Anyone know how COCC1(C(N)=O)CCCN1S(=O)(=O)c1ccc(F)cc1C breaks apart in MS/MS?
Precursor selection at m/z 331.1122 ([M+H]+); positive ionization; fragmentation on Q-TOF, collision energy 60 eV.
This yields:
80.050   6% | 81.045   13% | 82.065   7% | 83.029   30% | 89.039   3% | 98.060   4% | 109.045   100% | 109.077   2% | 114.092   4%
Collision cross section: 166.0
